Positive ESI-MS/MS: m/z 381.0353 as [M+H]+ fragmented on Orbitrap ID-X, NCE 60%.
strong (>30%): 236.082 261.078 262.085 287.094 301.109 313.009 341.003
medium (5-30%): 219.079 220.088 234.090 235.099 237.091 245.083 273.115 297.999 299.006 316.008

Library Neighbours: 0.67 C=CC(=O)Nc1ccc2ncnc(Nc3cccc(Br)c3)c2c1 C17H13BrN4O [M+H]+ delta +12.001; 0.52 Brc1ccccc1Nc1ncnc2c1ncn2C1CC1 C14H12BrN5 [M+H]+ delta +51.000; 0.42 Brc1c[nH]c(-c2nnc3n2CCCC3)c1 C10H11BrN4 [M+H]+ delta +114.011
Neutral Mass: 380.0273
Formula: C18H13BrN4O
Neutral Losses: BrH (hydrogen bromide) to 301.109
Groups: amide; aniline nitrogen; benzene ring; pyrimidine; aryl bromide; alkyne
Smiles: CC#CC(=O)Nc1ccc2ncnc(Nc3cccc(Br)c3)c2c1
